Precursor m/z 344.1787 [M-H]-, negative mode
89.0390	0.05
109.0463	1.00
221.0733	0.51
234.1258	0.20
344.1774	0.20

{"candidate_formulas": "C20H28NO2P (+0.6 ppm), C19H24FN3O2 (+2.1 ppm), C12H21F2N9O (+6.6 ppm), C13H29ClFN3O4 (+8.4 ppm), C9H28ClN9OS (+9.8 ppm); 41 CHNOPSFCl formulas within 10 ppm", "formula": "C19H24FN3O2", "fragments": "234.1258 C12H16N3O2-; 221.0733 C11H10FN2O2-; 109.0463 C7H6F-", "smiles": "c1ccc(CC(=O)NCCNC(=O)N2CC3CC=CCC3C2)cc1F", "instrument": "Bruker timsTOF Pro 2", "collision_energy": "stepped 20/40/60 eV", "ccs": "182.8"}
